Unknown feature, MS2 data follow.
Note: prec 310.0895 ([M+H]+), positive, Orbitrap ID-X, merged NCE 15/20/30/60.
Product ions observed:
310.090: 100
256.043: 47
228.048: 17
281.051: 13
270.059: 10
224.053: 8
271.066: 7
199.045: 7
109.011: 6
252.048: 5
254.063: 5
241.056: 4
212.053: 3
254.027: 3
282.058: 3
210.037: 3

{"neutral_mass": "309.0823", "precursor_ion": "C18H16NO2S+", "fragments": "281.051 C16H11NO2S+, 270.059 C15H12NO2S+, 256.043 C14H10NO2S+, 228.048 C13H10NOS+, 224.053 C14H10NS+", "formula": "C18H15NO2S", "rdbe": "12", "groups": "benzene ring, thiazole, alkyne", "smiles": "C#CCOc1ccc(-c2nc3ccccc3s2)cc1OCC", "name": "2-[3-ethoxy-4-(2-propynyloxy)phenyl]-1,3-benzothiazole"}
